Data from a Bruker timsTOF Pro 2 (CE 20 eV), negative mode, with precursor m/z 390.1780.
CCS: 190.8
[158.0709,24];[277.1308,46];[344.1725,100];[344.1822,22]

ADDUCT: [M+HCOO]-
FORMULA: C17H23N5O3
FRAGMENTS: 344.1725 C17H22N5O3-, 277.1308 C13H17N4O3-, 158.0709 C9H8N3-
RDBE: 9
SMILES: C1CC1c1nocc1C(=O)NCC1OCCN(C)C1c1ccnn1C
